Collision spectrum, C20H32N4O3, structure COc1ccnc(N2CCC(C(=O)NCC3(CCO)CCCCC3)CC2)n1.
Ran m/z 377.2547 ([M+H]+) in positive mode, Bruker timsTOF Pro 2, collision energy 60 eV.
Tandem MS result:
≤ 5 %	123.093,150.068,191.106
5–30 %	81.070,176.083,190.098,202.098,220.110
> 30 %	109.040,138.067,164.083,192.114
